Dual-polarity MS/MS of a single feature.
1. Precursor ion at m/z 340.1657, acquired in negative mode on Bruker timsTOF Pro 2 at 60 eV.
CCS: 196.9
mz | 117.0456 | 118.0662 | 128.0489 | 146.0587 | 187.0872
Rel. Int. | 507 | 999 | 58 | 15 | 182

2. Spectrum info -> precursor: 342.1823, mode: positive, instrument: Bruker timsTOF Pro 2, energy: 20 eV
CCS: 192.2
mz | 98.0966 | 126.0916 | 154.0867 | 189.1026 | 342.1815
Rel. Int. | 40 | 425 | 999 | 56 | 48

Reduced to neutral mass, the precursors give 341.1730 from 340.1657 as [M-H]-, 341.1750 from 342.1823 as [M+H]+.
1. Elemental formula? C19H23N3O3
2. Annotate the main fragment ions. from the [M+H]+ precursor, 189.1026 C11H13N2O+; 154.0867 C8H12NO2+; 126.0916 C7H12NO+; 98.0966 C6H12N+
3. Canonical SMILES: Cc1nc(-c2ccc(NC(=O)CN3CCCCCC3=O)cc2)oc1C
